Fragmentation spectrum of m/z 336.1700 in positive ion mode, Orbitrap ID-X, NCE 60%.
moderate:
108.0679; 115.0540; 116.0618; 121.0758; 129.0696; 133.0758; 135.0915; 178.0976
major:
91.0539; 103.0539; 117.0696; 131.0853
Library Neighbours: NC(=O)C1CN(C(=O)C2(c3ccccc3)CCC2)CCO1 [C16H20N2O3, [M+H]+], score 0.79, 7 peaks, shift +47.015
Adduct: [M+H]+
Candidate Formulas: C12H25N5O4S (0.0 ppm), C20H21N3O2 (-1.9 ppm), C14H26ClN3O4 (+4.6 ppm); 18 CHNOPSFCl formulas within 5 ppm
Formula: C20H21N3O2
Fragments: 178.0976 C9H12N3O+, 131.0853 C10H11+, 117.0696 C9H9+, 103.0539 C8H7+, 91.0539 C7H7+
Rdbe: 12
Smiles: O=C1NCCN1c1cccc(NC(=O)C2(c3ccccc3)CCC2)c1
